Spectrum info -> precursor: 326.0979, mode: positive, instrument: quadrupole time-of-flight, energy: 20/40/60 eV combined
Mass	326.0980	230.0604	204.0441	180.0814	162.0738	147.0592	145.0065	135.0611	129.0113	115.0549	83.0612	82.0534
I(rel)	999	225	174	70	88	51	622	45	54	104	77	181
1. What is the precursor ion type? [M+H]+
2. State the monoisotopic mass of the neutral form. 325.0896
3. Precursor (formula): C14H17FN3O3S+
4. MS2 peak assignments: 145.0065 C4H5N2O2S+, 83.0612 C4H7N2+, 82.0534 C4H6N2+
5. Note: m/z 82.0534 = C4H6N2+
6. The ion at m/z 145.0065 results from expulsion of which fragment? C10H12FNO
7. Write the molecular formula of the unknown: C14H16FN3O3S
8. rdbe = 8
9. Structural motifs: alcohol; sulfonamide; benzene ring; pyrrolidine; pyrazole; aryl fluoride
10. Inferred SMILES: Cn1cc(S(=O)(=O)N2CC(O)CC2c2ccc(F)cc2)cn1
11. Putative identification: 5-(4-fluorophenyl)-1-[(1-methyl-1H-pyrazol-4-yl)sulfonyl]pyrrolidin-3-ol
